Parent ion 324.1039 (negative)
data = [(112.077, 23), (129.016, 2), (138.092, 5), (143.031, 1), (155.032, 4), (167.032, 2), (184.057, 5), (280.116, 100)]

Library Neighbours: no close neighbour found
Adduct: [M-H]-
Neutral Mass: 325.1126
Formula: C16H17F2NO4
Smiles: O=C(O)C1(C(=O)NC2COc3c(F)cc(F)cc3C2)CCCC1
Instrument: Bruker timsTOF Pro 2
Collision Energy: 20 eV
Ccs: 176.6
